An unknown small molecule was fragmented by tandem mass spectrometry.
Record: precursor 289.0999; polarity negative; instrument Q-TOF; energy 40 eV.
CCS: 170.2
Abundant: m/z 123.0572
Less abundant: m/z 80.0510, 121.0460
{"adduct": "[M-H]-", "neutral_mass": "290.1067", "precursor_ion": "C15H14FN2O3-", "fragments": "121.0460 C8H6F-, 80.0510 C5H6N-", "formula": "C15H15FN2O3", "smiles": "Cn1cccc1C(=O)NC(CC(=O)O)c1ccc(F)cc1"}
